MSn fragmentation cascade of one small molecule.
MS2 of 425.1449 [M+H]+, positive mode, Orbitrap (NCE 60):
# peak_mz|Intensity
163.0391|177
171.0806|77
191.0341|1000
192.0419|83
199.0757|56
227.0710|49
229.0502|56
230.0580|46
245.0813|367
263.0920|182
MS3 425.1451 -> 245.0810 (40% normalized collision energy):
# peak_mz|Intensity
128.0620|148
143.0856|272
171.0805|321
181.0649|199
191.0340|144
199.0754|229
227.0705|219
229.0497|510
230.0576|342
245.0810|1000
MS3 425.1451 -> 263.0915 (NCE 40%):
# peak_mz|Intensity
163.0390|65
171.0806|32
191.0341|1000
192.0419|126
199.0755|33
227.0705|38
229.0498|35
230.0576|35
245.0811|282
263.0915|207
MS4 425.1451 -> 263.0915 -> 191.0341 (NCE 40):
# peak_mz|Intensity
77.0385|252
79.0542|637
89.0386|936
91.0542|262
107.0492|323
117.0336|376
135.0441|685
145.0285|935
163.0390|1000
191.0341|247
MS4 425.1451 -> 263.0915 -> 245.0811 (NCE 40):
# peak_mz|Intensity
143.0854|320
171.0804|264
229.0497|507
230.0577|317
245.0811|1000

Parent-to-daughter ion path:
C20H25O10+ -(C6H12O6)-> C14H13O4+
C20H25O10+ -(C6H10O5)-> C14H15O5+ -(C4H8O)-> C10H7O4+
C20H25O10+ -(C6H10O5)-> C14H15O5+ -(H2O)-> C14H13O4+
Which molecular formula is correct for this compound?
C20H24O10
Likely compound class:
Phenylpropanoids and polyketides > Coumarins and derivatives > Coumarin glycosides
Biosynthetic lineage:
Shikimates and Phenylpropanoids / Coumarins / Furocoumarins
2D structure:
CC(C)(O)C1Cc2cc3ccc(=O)oc3c(OC3OC(CO)C(O)C(O)C3O)c2O1
Record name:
Rutarin
